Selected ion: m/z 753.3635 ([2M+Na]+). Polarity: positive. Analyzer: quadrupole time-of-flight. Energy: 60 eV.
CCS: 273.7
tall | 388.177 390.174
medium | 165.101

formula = C19H28ClN3O2
fragments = 165.101 C7H14N2NaO+
smiles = CNC(=O)C1CCCN(C(=O)NC(CC(C)C)c2ccc(Cl)cc2)C1
